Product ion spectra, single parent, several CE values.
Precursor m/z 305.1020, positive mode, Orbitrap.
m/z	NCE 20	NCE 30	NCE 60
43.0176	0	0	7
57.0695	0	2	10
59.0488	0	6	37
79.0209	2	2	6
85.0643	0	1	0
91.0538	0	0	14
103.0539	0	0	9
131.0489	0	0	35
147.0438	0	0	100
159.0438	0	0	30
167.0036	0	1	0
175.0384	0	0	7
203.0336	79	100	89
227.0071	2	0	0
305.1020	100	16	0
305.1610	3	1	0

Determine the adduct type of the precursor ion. [M+H]+
Q: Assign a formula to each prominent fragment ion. 203.0336 C11H7O4+; 159.0438 C10H7O2+; 59.0488 C3H7O+
Identify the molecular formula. C16H16O6
Biosynthetic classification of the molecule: Shikimates and Phenylpropanoids > Coumarins
Structure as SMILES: CC(C)(O)C(O)COc1c2ccoc2cc2oc(=O)ccc12
Compound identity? Oxypeucedanin
It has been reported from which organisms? Prangos pabularia, Prangos latiloba, Prangos bucharica, among others
